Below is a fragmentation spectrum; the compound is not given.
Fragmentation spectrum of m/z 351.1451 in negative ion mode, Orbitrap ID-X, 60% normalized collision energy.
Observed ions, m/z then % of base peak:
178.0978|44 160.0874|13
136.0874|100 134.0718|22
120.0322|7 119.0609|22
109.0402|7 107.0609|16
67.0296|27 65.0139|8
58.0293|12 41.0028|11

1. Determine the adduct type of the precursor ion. [M-H]-
2. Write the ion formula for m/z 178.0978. C9H12N3O-
3. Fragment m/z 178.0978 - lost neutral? C10H7NO2
4. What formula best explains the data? C19H20N4O3
5. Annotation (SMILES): CC1Cn2nc(C(=O)O)cc2CN1C(=O)CCc1c[nH]c2ccccc12
